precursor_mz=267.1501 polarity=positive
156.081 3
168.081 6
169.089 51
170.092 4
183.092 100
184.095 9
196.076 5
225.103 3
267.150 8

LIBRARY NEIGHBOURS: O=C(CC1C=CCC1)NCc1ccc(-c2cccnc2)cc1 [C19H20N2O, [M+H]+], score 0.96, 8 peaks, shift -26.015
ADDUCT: [M+H]+
NEUTRAL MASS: 266.1419
FORMULA: C17H18N2O
SMILES: C(C=C)CC(=O)NCc1ccc(-c2cccnc2)cc1
INSTRUMENT: Bruker timsTOF Pro 2
COLLISION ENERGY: 40 eV
CCS: 176.4
